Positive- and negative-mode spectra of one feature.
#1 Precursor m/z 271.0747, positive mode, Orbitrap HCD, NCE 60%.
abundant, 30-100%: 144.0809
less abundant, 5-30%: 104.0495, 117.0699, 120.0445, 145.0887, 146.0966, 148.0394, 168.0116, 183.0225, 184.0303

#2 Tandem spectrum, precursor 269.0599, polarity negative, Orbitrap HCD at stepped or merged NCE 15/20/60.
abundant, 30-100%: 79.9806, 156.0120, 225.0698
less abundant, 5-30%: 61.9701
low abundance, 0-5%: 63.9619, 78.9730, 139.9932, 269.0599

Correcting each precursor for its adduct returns 270.0674 from 271.0747 as [M+H]+; 270.0672 from 269.0599 as [M-H]-.
Determine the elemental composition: C11H14N2O4S. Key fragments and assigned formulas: from the [M+H]+ precursor, 184.0303 C7H8N2O2S+; 183.0225 C7H7N2O2S+; 145.0887 C10H11N+; 144.0809 C10H10N+; 104.0495 C7H6N+. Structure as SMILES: C=CCN(C)c1ccc(S(N)(=O)=O)cc1C(=O)O.
